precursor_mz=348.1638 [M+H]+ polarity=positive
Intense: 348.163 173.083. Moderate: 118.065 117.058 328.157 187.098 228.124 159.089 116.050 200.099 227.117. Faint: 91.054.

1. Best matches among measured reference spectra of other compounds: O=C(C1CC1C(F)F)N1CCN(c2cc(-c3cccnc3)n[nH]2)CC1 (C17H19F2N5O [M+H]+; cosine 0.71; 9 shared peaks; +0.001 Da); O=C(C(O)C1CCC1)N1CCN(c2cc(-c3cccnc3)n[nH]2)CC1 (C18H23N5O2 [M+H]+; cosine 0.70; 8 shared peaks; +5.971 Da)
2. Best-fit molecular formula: C17H19F2N5O
3. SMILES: C=CCC(F)(F)C(=O)N1CCN(c2cc(-c3cccnc3)[nH]n2)CC1
4. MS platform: Bruker timsTOF Pro 2
5. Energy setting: 40 eV
6. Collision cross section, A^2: 190.8
